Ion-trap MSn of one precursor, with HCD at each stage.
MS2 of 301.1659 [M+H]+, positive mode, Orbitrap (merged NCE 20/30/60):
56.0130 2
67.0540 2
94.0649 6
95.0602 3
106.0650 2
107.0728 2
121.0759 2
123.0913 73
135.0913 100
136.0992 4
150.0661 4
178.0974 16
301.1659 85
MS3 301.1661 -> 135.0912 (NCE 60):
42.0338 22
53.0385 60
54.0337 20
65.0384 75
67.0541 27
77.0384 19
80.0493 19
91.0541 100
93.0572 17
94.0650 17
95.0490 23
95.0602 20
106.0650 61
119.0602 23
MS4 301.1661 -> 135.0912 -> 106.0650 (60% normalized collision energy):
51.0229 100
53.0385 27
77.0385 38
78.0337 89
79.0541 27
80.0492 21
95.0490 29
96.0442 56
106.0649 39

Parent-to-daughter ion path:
C16H21N4O2+ -(C8H10N2O2)-> C8H11N2+ -(CH3N)-> C7H8N+
{"formula": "C16H20N4O2", "smiles": "C1CCCc2onc(C(=O)NCc3c4c(nn3C)CCC4)c21"}
